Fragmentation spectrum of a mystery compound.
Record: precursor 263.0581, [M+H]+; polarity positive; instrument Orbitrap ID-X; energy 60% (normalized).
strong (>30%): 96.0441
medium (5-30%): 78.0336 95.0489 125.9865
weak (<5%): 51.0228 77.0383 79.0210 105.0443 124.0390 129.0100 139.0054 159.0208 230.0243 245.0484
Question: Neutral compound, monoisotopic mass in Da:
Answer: 262.0509
Question: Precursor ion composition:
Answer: C13H12ClN2O2+
Question: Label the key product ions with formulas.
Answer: 125.9865 C6H3ClO+, 78.0336 C5H4N+
Question: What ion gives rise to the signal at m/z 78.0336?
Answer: C5H4N+
Question: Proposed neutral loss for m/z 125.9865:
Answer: C7H9N2O
Question: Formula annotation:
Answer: C13H11ClN2O2
Question: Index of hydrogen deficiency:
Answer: 9
Question: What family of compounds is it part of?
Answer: Benzene and substituted derivatives / Anilides
Question: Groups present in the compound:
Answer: amide; methoxy; benzene ring; pyridine; aryl chloride
Question: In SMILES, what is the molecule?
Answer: COc1cc(NC(=O)c2ccccn2)ccc1Cl
